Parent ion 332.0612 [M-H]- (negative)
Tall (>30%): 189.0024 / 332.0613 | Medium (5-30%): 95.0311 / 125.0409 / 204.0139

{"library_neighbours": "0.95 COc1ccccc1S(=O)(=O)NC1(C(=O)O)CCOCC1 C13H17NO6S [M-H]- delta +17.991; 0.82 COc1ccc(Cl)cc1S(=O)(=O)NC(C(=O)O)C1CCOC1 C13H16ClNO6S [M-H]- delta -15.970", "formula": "C13H16FNO6S", "precursor_ion": "C13H15FNO6S-", "smiles": "COc1ccc(F)cc1S(=O)(=O)NC(C(=O)O)C1CCOC1", "instrument": "Bruker timsTOF Pro 2", "collision_energy": "20 eV", "ccs": "168.0"}
